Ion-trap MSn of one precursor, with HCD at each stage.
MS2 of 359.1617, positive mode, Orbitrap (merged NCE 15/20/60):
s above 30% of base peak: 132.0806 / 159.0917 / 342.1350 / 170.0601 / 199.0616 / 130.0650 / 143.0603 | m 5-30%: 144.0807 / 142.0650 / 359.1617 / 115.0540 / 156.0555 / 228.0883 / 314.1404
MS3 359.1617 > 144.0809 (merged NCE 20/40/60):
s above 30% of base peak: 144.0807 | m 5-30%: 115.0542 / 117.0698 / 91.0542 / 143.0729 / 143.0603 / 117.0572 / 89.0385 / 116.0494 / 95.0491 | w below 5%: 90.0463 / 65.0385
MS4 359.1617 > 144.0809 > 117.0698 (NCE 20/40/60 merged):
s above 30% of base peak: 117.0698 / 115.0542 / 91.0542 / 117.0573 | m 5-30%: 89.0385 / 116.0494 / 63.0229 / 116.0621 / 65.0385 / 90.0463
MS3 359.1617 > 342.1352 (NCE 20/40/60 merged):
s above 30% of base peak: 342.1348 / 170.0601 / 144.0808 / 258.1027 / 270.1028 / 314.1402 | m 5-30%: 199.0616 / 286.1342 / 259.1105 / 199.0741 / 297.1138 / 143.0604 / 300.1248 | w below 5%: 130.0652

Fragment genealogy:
C20H19N6O+ -(C10H9N5O)-> C10H10N+ -(CHN)-> C9H9+
C20H19N6O+ -(H3N)-> C20H16N5O+
1. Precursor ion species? [M+H]+
2. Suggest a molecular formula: C20H18N6O
3. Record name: Rhosin
4. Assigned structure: NC(Cc1c[nH]c2ccccc12)C(=O)NN=Cc1ccc2nccnc2c1
